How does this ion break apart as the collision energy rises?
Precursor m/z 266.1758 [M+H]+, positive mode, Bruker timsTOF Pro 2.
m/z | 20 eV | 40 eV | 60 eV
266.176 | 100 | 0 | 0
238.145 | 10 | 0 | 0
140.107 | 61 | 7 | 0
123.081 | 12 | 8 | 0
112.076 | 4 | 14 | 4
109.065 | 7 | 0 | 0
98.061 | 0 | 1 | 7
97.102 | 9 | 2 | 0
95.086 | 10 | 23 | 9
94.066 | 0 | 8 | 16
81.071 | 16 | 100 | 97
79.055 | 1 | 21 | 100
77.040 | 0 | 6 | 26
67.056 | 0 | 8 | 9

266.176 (C15H24NO3+) is most intense at low collision energy but is overtaken by 79.055 (C6H7+) at high collision energy.
Q: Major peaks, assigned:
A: 238.145 C13H20NO3+, 140.107 C8H14NO+, 123.081 C8H11O+, 112.076 C6H10NO+, 95.086 C7H11+, 94.066 C6H8N+, 81.071 C6H9+, 79.055 C6H7+
Q: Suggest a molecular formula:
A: C15H23NO3
Q: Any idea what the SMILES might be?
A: C=CCC1(C(=O)NC2CCC(C(=O)O)CC2)CCC1
